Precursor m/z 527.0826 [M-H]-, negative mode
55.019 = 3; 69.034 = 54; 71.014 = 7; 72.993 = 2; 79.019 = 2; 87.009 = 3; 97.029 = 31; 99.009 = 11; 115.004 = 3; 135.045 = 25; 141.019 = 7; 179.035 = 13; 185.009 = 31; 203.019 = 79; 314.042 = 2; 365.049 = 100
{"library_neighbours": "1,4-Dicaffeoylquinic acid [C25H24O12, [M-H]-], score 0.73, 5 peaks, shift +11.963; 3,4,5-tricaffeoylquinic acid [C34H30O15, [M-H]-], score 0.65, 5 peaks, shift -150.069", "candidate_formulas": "C25H20O13 (-1.0 ppm), C20H20ClF3N8S2 (+1.1 ppm), C18H18ClFN8O8 (-4.1 ppm); 348 CHNOPSFCl formulas within 5 ppm", "formula": "C25H20O13", "fragments": "203.019 C7H7O7-; 185.009 C7H5O6-; 179.035 C9H7O4-; 135.045 C8H7O2-; 97.029 C5H5O2-", "rdbe": "16", "class": "Carboxylic acids and derivatives / Tetracarboxylic acids and derivatives", "smiles": "O=C(C=Cc1ccc(O)c(O)c1)OC1C=C(C(=O)O)OC(C(=O)O)C1OC(=O)C=Cc1ccc(O)c(O)c1", "name": "(2S,3R,4R)-3,4-bis[[(E)-3-(3,4-dihydroxyphenyl)prop-2-enoyl]oxy]-3,4-dihydro-2H-pyran-2,6-dicarboxylic acid", "reported_from": "Ipomoea batatas", "instrument": "Orbitrap ID-X", "collision_energy": "merged NCE 15/20/60"}
